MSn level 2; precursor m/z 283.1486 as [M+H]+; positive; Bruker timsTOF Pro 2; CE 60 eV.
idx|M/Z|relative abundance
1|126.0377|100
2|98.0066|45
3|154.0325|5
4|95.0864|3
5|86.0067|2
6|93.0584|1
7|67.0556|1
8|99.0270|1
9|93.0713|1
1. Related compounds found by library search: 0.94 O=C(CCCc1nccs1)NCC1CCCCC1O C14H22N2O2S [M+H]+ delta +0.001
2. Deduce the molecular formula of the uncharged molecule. C14H22N2O2S
3. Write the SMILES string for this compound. CC1(C)CC(NC(=O)CCCc2nccs2)CCO1
